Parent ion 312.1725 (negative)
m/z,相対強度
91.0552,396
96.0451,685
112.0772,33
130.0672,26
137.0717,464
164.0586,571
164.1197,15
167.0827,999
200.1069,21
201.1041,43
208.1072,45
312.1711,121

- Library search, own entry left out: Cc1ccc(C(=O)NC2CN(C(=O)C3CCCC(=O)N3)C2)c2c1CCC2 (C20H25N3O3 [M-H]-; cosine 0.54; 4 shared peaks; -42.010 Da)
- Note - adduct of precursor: [M-H]-
- what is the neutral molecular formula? C18H23N3O2
- Assign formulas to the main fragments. 208.1072 C10H14N3O2-; 167.0827 C8H11N2O2-; 164.0586 C8H8N2O2-; 137.0717 C7H9N2O-; 96.0451 C5H6NO-; 91.0552 C7H7-
- What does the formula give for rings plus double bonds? 9
- Elucidated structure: CCN(CCc1ccccc1)C(=O)Nc1c(C)noc1C1CC1
- Instrument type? Bruker timsTOF Pro 2
- Energy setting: 20/40/60 eV combined
- Collision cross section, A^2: 180.3
